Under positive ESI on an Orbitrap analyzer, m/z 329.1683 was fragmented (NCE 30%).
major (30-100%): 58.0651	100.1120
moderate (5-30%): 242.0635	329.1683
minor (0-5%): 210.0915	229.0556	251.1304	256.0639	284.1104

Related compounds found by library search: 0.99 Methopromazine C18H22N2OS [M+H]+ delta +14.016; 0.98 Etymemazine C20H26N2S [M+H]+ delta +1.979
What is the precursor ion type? [M+H]+
Suggest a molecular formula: C19H24N2OS
What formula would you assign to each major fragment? 284.1104 C17H18NOS+, 242.0635 C14H12NOS+, 100.1120 C6H14N+, 58.0651 C3H8N+
Connectivity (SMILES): COc1ccc2c(c1)N(CC(C)CN(C)C)c1ccccc1S2
Can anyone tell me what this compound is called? Levomepromazine
